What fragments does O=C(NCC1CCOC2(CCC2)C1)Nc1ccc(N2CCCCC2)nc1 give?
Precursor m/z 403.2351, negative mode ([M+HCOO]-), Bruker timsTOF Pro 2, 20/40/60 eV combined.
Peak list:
**Abundant (over 30%)** 176.120 [C10H14N3-]	357.230 [C20H29N4O2-]
**Less abundant (5 to 30%)** 133.064 [C9H9O-]
**Low abundance (up to 5%)** 107.048	403.235
